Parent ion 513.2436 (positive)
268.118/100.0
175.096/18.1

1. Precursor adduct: [2M+Na]+
2. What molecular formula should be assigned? C12H15N5O
3. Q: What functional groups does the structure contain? amide, piperidine
4. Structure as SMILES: C1(c2nc[nH]n2)CCCCN1C(=O)c1ccc[nH]1
5. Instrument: Bruker timsTOF Pro 2
6. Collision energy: 40 eV
7. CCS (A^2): 219.1
